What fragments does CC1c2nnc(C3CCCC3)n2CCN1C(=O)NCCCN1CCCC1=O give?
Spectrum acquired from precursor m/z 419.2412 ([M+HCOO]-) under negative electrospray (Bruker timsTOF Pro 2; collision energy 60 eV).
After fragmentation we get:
136.0882: 4 <C7H10N3->; 162.1033: 100 <C9H12N3->; 164.1189: 11 <C9H14N3->; 203.1285: 2; 205.1460: 53 <C11H17N4->
Collision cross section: 209.2
